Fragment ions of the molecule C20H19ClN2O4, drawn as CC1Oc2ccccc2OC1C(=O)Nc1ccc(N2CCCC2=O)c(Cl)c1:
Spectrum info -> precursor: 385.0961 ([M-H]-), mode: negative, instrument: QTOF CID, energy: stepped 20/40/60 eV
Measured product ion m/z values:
(385.096 1000) [C20H18ClN2O4-]
(121.030 639) [C7H5O2-]
(93.035 541) [C6H5O-]
(149.025 449) [C8H5O3-]
(209.049 277) [C10H10ClN2O-]
(108.022 254)
(109.030 244) [C6H5O2-]
(277.075 64) [C14H14ClN2O2-]
Collision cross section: 200.1
